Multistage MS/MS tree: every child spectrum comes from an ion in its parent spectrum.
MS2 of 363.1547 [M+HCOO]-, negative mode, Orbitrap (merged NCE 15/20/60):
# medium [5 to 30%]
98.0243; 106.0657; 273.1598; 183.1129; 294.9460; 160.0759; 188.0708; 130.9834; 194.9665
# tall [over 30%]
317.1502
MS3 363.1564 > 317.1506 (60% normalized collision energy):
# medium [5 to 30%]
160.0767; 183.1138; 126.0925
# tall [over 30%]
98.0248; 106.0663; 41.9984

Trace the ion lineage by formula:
C18H23N2O6- -(CH2O2)-> C17H21N2O4-
What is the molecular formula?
C17H22N2O4
Any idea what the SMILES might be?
Cc1ccc(NC(=O)C2CC(=O)N(CC(C)C)C2)cc1C(=O)O
